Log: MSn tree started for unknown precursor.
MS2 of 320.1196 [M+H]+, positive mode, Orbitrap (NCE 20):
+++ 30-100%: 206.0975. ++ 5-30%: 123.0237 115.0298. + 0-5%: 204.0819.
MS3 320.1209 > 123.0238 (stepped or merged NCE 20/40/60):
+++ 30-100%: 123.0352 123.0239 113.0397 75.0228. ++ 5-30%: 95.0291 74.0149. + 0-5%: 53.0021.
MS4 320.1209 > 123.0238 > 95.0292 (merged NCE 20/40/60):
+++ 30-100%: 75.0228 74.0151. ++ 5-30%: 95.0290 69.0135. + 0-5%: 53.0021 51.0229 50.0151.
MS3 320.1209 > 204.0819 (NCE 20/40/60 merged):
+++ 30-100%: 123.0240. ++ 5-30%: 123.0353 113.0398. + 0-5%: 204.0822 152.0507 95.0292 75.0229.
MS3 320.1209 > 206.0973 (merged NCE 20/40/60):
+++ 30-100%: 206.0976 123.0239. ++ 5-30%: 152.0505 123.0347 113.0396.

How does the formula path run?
C16H16F2N3O2+ -(C9H12FN3O)-> C7H4FO+ -(CO)-> C6H4F+
C16H16F2N3O2+ -(C4H5FN2O)-> C12H11FNO+
C16H16F2N3O2+ -(C4H3FN2O)-> C12H13FNO+
FORMULA	C16H15F2N3O2
SMILES	O=C(c1ccccc1F)N1CCC(Oc2ncc(F)cn2)CC1
